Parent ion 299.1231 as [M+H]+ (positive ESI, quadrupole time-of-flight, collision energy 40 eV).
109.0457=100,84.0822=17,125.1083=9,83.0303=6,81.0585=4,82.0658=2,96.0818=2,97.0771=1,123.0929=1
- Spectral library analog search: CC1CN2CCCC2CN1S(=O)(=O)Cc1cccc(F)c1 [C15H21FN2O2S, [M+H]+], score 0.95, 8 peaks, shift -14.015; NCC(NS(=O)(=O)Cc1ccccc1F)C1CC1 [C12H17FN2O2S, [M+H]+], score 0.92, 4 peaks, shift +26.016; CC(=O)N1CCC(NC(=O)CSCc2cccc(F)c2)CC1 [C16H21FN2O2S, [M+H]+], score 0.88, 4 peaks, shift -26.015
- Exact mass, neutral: 298.1151
- Possible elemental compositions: C14H19FN2O2S (+2.3 ppm), C9H14F4N6O (-2.3 ppm), C9H15ClN10 (-3.8 ppm), C14H16F2N2O3 (+9.8 ppm); 36 CHNOPSFCl formulas within 10 ppm
- Which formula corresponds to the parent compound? C14H19FN2O2S
- Note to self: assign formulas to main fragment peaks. 125.1083 C7H13N2+, 109.0457 C7H6F+, 84.0822 C5H10N+, 81.0585 C5H7N+
- RDBE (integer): 6
- Detected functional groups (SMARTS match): tertiary amine, sulfonamide, benzene ring, piperazine, pyrrolidine, aryl fluoride
- Write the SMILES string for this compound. O=S(=O)(Cc1cccc(F)c1)N1CCN2CCCC2C1
